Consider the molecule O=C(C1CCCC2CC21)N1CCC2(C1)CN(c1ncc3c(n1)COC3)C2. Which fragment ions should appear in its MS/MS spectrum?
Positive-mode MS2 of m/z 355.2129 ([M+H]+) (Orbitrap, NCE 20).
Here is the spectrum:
# +++ [30-100%]
259.1191 [C13H15N4O2+]; 355.2129 [C20H27N4O2+]
# ++ [5-30%]
231.1243 [C12H15N4O+]
# + [0-5%]
216.1134 [C12H14N3O+]
